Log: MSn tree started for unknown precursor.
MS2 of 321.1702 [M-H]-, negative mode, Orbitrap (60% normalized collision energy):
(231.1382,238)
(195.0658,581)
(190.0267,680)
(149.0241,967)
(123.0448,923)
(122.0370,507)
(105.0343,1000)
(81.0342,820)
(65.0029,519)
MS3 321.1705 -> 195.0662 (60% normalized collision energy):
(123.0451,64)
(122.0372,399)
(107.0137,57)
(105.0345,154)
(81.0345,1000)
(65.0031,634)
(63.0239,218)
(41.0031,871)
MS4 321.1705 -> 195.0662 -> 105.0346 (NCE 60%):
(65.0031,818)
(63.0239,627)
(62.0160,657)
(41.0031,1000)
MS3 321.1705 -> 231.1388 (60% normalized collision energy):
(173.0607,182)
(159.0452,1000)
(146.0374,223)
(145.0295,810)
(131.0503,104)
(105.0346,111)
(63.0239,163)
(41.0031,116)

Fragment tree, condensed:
C18H25O5- -(C8H14O)-> C10H11O4- -(C3H6O3)-> C7H5O-
C18H25O5- -(C3H6O3)-> C15H19O2-
formula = C18H26O5
class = Carbonyl compounds
smiles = CCCCCCCC(=O)c1c(O)cc(O)cc1CC(=O)OCC
name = Cytosporone b
main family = Diaporthaceae
